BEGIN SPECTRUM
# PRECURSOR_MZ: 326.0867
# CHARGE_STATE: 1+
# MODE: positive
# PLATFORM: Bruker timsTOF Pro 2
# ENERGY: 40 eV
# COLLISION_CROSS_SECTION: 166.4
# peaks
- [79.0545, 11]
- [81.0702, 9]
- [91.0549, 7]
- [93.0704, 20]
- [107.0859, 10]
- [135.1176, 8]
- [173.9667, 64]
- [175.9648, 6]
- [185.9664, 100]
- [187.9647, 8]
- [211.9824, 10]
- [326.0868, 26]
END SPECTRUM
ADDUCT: [M+H]+
FORMULA: C14H20BrN3O
PRECURSOR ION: C14H21BrN3O+
FRAGMENTS: 185.9664 C5H5BrN3+, 173.9667 C4H5BrN3+, 107.0859 C8H11+, 93.0704 C7H9+, 79.0545 C6H7+
NAME: 2-[1-(5-bromopyrimidin-4-yl)pyrrolidin-2-yl]cyclohexan-1-ol
SMILES: OC1CCCCC1C1CCCN1c1ncncc1Br
